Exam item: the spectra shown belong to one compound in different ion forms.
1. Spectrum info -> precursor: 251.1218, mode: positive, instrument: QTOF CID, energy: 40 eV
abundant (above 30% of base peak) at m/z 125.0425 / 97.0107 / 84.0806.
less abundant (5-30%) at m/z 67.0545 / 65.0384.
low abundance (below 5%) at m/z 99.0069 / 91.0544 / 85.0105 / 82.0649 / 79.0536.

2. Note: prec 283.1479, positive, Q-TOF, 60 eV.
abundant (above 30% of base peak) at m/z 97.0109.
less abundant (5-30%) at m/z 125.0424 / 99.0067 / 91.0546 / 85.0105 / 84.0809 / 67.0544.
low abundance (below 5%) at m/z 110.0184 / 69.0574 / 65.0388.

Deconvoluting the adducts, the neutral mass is 282.1407 from 251.1218 as [M+H-CH3OH]+, 282.1406 from 283.1479 as [M+H]+.
Question: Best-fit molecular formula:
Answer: C14H22N2O2S
Question: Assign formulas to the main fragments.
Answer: from the [M+H-CH3OH]+ precursor, 125.0425 C7H9S+, 97.0107 C5H5S+, 84.0806 C5H10N+, 67.0545 C5H7+, 65.0384 C5H5+
Question: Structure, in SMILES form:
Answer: COC1(CNC(=O)NCC(C)c2ccsc2)CCC1
